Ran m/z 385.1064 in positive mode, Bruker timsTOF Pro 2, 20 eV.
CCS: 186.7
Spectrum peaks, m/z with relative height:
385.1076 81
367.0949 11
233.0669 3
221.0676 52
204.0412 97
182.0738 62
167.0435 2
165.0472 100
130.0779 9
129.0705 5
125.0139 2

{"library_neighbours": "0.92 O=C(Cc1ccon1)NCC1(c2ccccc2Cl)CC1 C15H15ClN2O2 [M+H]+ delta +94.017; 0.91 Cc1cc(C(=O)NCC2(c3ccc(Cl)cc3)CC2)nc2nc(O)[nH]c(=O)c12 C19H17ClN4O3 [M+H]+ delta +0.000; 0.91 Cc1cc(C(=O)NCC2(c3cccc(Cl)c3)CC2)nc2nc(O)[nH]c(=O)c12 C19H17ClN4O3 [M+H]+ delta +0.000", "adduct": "[M+H]+", "candidate_formulas": "C19H17ClN4O3 (+0.5 ppm), C17H18F6OS (+2.3 ppm), C19H19F3O3S (-4.1 ppm), C17H21O8P (+4.5 ppm), C15H18F5N2O2P (-9.1 ppm); 172 CHNOPSFCl formulas within 10 ppm", "formula": "C19H17ClN4O3", "smiles": "c1ccc(Cl)c(C2(CNC(=O)c3cc(C)c4c(=O)[nH]c(O)nc4n3)CC2)c1"}
